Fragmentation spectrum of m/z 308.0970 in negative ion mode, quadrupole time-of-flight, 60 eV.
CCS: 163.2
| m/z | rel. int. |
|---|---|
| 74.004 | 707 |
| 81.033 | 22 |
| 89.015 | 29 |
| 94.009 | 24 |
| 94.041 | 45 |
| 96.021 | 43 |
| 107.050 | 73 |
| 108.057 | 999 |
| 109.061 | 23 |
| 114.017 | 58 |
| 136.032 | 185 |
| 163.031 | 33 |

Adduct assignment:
[M-H]-
What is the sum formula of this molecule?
C13H13F2N5O2
Substructures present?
amide; pyridine; aryl fluoride
SMILES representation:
O=C(NCC1CCC(c2ncn[nH]2)O1)c1ncc(F)cc1F
